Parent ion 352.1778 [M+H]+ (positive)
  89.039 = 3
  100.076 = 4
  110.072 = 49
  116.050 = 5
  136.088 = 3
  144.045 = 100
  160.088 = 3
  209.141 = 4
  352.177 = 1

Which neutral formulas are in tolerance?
C13H27Cl2N7 (+0.1 ppm), C16H22FN5O3 (-0.4 ppm), C16H30FNO2S2 (+0.9 ppm), C19H21N5O2 (+2.8 ppm), C14H22ClN9 (+5.3 ppm); 38 CHNOPSFCl formulas within 10 ppm
What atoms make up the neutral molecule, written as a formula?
C19H21N5O2
Main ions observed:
144.045 C9H6NO+; 116.050 C8H6N+; 110.072 C5H8N3+
Assigned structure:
COC1CC(c2nnc3n2CCC3)N(C(=O)c2cc3ccccc3[nH]2)C1
MS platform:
Bruker timsTOF Pro 2
Which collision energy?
40 eV
CCS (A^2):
189.7
